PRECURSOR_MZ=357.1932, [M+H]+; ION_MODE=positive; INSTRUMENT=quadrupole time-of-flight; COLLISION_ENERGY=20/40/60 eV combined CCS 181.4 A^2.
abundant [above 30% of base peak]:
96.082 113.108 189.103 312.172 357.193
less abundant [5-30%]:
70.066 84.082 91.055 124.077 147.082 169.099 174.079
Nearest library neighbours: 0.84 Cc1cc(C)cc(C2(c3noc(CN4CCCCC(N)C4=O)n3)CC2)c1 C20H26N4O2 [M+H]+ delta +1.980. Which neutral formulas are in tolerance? C16H31ClF2N2S (-1.5 ppm), C19H24N4O3 (+3.0 ppm), C16H28N4O3S (-6.4 ppm), C16H26ClFN6 (-9.1 ppm); 50 CHNOPSFCl formulas within 10 ppm. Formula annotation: C19H24N4O3. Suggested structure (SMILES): COc1cccc(C2(c3noc(CN4CCCCC(N)C4=O)n3)CC2)c1.
